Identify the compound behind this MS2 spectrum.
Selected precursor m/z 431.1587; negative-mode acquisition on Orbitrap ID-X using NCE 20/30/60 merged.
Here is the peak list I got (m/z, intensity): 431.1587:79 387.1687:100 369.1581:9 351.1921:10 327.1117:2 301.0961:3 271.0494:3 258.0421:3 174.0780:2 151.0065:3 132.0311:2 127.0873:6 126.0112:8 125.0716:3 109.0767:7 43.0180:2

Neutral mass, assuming [M-H]-: 431.1587 + 1.0073 = 432.1660 Da.
Candidates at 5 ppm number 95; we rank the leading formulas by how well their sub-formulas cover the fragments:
C20H25ClN6O3 -3.9 ppm, 99%
C14H25F4N6O3P -0.5 ppm, 91%
C19H29ClN2O7 -0.8 ppm, 91%
C14H26F2N4O9 -1.9 ppm, 90%
Given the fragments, C20H25ClN6O3 is the most plausible formula (-3.9 ppm; RDBE 11).
Annotated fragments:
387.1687 C19H24ClN6O-, loss of carbon dioxide (CO2)
369.1581 C19H22ClN6-, loss of CH2O3
351.1921 C19H23N6O-, loss of CHClO2
301.0961 C14H14ClN6-, loss of C6H10O3
126.0112 C6H5ClN-, loss of C14H19N5O3
What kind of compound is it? Organoheterocyclic compounds > Imidazopyrimidines > Purines and purine derivatives
The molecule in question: Purvalanol B (C20H25ClN6O3), SMILES CC(C)C(CO)Nc1nc(Nc2ccc(C(=O)O)c(Cl)c2)c2ncn(C(C)C)c2n1.
